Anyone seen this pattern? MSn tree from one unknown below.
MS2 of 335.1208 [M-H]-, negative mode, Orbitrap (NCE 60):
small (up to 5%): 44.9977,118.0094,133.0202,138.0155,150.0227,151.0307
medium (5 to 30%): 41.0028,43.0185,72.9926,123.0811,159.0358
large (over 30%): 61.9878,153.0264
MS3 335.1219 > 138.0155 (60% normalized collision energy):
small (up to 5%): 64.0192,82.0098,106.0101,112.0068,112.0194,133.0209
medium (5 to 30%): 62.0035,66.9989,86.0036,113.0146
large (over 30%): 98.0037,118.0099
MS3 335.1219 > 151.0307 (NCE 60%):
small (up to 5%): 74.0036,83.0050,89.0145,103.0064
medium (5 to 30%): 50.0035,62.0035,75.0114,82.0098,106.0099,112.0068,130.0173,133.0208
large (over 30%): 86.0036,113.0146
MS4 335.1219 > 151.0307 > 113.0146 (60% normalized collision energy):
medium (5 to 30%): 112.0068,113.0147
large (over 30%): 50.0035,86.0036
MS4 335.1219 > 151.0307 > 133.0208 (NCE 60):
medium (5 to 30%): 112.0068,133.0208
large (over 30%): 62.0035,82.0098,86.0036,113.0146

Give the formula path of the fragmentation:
C17H17F2N2O3- -(C10H15NO3)-> C7H2F2N-
Formula	C17H18F2N2O3
Smiles	N#Cc1cc(F)c(N2CCC(C3CCC(C(=O)O)O3)CC2)c(F)c1
